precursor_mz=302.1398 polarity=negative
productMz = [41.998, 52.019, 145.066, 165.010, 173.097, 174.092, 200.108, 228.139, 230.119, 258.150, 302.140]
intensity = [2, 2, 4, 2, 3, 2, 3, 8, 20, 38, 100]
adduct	[M-H]-
neutral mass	303.1471
formula	C17H21NO4
fragments	258.150 C16H20NO2-, 230.119 C14H16NO2-, 228.139 C15H18NO-, 145.066 C10H9O-
smiles	C1COCCC1(NC(=O)c1ccc(C2CCC2)cc1)C(=O)O
instrument	Orbitrap ID-X
collision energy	stepped or merged NCE 20/30/45/60
